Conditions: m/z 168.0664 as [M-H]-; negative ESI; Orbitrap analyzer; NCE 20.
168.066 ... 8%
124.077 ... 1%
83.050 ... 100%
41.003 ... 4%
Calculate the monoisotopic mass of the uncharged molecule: 169.0739. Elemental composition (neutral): C8H11NO3. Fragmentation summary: 41.003 C2HO-. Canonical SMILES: Cc1noc(C)c1C(C)C(=O)O.
